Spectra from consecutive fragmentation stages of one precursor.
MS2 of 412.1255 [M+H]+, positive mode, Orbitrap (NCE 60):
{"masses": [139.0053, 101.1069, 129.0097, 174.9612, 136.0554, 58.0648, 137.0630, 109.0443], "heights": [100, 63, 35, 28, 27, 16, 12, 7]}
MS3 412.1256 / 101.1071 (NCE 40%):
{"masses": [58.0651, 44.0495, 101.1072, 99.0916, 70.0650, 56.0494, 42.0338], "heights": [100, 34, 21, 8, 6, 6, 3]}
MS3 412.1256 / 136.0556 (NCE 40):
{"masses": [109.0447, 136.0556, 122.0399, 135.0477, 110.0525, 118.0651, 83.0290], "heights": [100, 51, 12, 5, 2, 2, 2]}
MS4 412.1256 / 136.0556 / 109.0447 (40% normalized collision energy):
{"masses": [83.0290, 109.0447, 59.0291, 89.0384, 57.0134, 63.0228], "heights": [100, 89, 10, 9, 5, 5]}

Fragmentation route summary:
C19H24ClFN3O2S+, minus C14H11ClFNO2S gives C5H13N2+
C19H24ClFN3O2S+, minus C11H17ClN2O2S gives C8H7FN+, minus CHN gives C7H6F+
{"formula": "C19H23ClFN3O2S", "smiles": "CN1CCN(C(CNS(=O)(=O)c2ccc(Cl)cc2)c2ccc(F)cc2)CC1"}
